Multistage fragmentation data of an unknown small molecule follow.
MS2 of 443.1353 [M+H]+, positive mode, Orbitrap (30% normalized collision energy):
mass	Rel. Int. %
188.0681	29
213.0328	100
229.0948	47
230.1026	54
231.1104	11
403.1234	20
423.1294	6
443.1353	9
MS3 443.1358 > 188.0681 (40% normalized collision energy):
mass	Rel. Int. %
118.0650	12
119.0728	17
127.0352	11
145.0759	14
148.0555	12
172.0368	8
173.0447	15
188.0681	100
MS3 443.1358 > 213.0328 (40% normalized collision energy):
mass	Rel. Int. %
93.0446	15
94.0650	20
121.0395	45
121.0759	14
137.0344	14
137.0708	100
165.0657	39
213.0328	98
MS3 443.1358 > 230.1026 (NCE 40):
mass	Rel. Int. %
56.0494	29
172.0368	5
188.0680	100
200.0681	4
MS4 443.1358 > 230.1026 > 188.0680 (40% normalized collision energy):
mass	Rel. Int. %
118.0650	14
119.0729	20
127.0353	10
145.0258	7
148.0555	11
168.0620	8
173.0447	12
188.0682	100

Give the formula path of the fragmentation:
C19H22F3N4O3S+ -(C10H13N3O3S)-> C9H9F3N+
C19H22F3N4O3S+ -(C11H13F3N2)-> C8H9N2O3S+
From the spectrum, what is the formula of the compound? C19H21F3N4O3S. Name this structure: 8-({4-[3-(TRIFLUOROMETHYL)PHENYL]PIPERAZIN-1-YL}SULFONYL)-1H,2H,3H,4H,5H-PYRROLO[1,2-A][1,4]DIAZEPIN-1-ONE. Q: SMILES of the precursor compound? O=C1NCCCn2cc(S(=O)(=O)N3CCN(c4cccc(C(F)(F)F)c4)CC3)cc21.
